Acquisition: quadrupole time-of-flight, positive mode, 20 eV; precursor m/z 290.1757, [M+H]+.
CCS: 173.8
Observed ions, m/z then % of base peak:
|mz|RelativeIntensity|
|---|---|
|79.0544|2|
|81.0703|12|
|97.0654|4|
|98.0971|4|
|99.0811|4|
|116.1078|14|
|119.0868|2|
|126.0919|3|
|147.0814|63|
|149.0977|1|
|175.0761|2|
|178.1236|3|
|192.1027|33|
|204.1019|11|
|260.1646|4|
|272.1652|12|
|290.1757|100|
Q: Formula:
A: C17H23NO3
Q: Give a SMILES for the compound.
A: Cc1cc2c(cc1C)OC(C(=O)NCCC1CCCO1)C2
